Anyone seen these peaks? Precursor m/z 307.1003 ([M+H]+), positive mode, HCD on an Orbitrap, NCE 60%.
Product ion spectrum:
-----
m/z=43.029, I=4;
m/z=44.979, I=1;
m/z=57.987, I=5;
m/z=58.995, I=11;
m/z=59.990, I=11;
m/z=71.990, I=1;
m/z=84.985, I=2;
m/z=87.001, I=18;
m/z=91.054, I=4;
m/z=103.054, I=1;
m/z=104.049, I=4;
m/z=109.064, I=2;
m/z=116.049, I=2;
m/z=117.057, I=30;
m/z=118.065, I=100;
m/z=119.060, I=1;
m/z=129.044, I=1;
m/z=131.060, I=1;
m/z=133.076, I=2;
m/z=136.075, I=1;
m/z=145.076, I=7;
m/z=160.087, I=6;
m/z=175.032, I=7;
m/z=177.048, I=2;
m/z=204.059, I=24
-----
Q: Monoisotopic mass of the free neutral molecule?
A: 306.0939
Q: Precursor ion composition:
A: C17H15N4S+
Q: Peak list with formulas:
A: 204.059 C10H10N3S+; 175.032 C9H7N2S+; 160.087 C9H10N3+; 118.065 C8H8N+; 117.057 C8H7N+
Q: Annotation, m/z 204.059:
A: C10H10N3S+
Q: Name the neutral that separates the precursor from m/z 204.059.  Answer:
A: C7H5N
Q: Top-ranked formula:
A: C17H14N4S
Q: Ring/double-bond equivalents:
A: 13
Q: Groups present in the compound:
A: thioether, benzene ring
Q: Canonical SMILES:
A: Cc1cccc(-c2nc3n(n2)N=C(c2ccccc2)CS3)c1
Q: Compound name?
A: 2-(3-methylphenyl)-6-phenyl-7H-[1,2,4]triazolo[5,1-b][1,3,4]thiadiazine
